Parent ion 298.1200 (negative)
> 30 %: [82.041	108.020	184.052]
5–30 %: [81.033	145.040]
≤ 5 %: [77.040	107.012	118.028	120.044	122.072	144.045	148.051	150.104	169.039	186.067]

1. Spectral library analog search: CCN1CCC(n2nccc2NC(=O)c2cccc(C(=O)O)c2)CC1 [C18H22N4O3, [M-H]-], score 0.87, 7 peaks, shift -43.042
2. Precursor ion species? [M-H]-
3. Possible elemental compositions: C16H17N3O3 (+1.0 ppm), C8H21N5O5S (+3.1 ppm), C12H21F3NO2P (+3.6 ppm), C13H24ClF2NS (-4.4 ppm), C12H13N9O (+9.9 ppm); 32 CHNOPSFCl formulas within 10 ppm
4. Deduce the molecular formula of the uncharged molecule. C16H17N3O3
5. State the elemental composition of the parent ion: C16H16N3O3-
6. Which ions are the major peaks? 184.052 C10H6N3O-, 145.040 C8H5N2O-, 108.020 C4H2N3O-, 82.041 C3H4N3-
7. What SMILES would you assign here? O=C(O)c1cccc(C(=O)Nc2ccnn2CC2CCC2)c1
8. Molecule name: 3-{[1-(cyclobutylmethyl)-1H-pyrazol-5-yl]carbamoyl}benzoic acid
9. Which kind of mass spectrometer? Bruker timsTOF Pro 2
10. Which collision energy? 60 eV
11. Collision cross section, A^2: 173.4
